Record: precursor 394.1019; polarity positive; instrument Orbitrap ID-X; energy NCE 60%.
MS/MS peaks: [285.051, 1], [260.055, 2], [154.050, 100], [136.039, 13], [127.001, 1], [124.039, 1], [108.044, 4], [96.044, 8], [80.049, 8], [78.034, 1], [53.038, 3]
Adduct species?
[M+H]+
Determine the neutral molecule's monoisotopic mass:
393.0947
Formulas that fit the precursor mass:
C13H17F6N3O2S (+0.1 ppm), C21H16FN3O2S (-0.3 ppm), C16H25ClNO4PS (+4.0 ppm); 83 CHNOPSFCl formulas within 5 ppm
Anyone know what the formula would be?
C21H16FN3O2S
Formula, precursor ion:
C21H17FN3O2S+
Formula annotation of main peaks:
136.039 C7H6NO2+; 96.044 C5H6NO+; 80.049 C5H6N+
Molecular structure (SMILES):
Cc1cc(-c2nc3cc(F)ccc3s2)ccc1NC(=O)c1cccn(C)c1=O
